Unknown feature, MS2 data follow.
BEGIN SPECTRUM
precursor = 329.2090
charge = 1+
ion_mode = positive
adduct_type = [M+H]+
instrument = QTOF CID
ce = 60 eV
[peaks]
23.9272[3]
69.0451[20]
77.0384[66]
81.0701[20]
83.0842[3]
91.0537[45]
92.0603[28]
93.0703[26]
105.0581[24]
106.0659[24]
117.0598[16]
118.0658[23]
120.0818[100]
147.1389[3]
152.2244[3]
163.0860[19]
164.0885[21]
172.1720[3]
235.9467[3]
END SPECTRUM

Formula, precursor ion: C17H25N6O+. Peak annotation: 120.0818 C8H10N+, 105.0581 C7H7N+, 93.0703 C7H9+, 91.0537 C7H7+, 77.0384 C6H5+. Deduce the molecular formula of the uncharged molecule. C17H24N6O. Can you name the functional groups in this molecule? amide; aniline nitrogen; benzene ring. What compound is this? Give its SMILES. Cc1cc(C(=O)NC2CCCCC2)ccc1NCc1nnnn1C.
